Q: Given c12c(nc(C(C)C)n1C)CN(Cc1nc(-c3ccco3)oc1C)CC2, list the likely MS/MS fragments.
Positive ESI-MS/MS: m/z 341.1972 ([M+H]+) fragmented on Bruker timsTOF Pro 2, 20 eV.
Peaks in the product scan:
151.1238 (100), 162.0554 (10), 163.1236 (4), 180.1502 (2), 191.0822 (7), 341.1976 (56)
